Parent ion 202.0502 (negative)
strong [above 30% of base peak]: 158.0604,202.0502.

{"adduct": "[M-H]-", "candidate_formulas": "C5H10N5O2P (+1.3 ppm), C9H11F2NS (-2.7 ppm), C11H9NO3 (-3.8 ppm); 5 CHNOPSFCl formulas within 5 ppm", "formula": "C11H9NO3", "fragments": "158.0604 C10H8NO-", "groups": "carboxylic acid, benzene ring, pyridine", "smiles": "O=c1c(C(=O)O)c[nH]c2c(C)cccc12", "name": "4-hydroxy-8-methylquinoline-3-carboxylic acid", "instrument": "Orbitrap ID-X", "collision_energy": "NCE 20"}
